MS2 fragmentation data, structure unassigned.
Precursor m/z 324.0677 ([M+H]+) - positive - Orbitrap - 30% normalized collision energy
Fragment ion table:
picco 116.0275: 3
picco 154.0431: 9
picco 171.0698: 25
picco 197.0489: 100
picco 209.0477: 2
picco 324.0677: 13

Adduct [M+H]+ -> M = 324.0677 - 1.0073 = 323.0604 Da
5 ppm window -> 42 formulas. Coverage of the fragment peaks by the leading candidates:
C12H14N5O2PS -0.5 ppm, 100%
C13H14ClN5OS -1.0 ppm, 100%
C11H10FN7O2S +1.1 ppm, 100%
Peak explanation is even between C13H14ClN5OS and C12H14N5O2PS. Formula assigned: C13H14ClN5OS (-1.0 ppm, RDBE 9).
Can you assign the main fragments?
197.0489 C7H9N4OS+, loss of C6H6ClN
171.0698 C6H11N4S+, loss of C7H4ClNO
154.0431 C6H8N3S+, loss of C7H7ClN2O
Conclusion: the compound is Cc1nnc(N2CC(NC(=O)Nc3cccc(Cl)c3)C2)s1, formula C13H14ClN5OS.
